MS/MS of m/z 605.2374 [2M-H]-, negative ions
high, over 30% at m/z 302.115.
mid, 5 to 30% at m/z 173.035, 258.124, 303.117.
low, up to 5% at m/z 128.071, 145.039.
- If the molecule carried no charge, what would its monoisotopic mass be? 303.1219
- Which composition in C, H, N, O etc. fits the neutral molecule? C15H17N3O4
- Identify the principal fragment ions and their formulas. 302.115 C15H16N3O4-; 258.124 C14H16N3O2-; 173.035 C9H5N2O2-
- Canonical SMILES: [nH]1c(=O)n(CC(=O)N2CCCC(C(=O)O)C2)c2ccccc12
- Instrument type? Bruker timsTOF Pro 2
- Collision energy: 40 eV
- CCS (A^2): 282.5
